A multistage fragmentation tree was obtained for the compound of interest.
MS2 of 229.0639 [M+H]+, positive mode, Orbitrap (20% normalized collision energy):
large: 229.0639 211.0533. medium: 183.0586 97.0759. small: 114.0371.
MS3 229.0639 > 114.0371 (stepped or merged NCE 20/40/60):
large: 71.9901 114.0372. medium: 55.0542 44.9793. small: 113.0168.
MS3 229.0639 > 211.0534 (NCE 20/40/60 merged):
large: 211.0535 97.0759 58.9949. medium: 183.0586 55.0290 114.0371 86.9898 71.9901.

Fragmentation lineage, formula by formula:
C9H13N2O3S+ -(C4H5NO3)-> C5H8NS+
C9H13N2O3S+ -(H2O)-> C9H11N2O2S+
What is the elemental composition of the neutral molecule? C9H12N2O3S. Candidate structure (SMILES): C1(=O)N=C(N2CCCC2)SC1CC(=O)O.
